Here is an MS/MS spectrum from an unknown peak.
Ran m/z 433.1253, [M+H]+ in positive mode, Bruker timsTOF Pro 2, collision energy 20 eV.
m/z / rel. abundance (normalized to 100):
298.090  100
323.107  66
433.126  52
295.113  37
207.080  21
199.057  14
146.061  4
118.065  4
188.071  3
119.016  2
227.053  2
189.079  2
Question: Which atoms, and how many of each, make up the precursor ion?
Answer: C21H25N2O4S2+
Question: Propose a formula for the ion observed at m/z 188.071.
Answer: C11H10NO2+
Question: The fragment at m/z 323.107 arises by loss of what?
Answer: C6H6S
Question: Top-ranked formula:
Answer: C21H24N2O4S2
Question: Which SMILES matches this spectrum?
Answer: O=C(CCNC(=O)C(Sc1ccccc1)c1ccccc1)NC1CCS(=O)(=O)C1
